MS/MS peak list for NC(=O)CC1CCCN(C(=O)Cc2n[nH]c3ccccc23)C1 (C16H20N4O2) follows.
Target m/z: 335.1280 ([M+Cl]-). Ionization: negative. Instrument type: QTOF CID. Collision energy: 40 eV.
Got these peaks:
MINOR: 147.056. MODERATE: 101.041	101.049	129.045	129.060. MAJOR: 157.040.
Ion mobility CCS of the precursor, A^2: 172.9
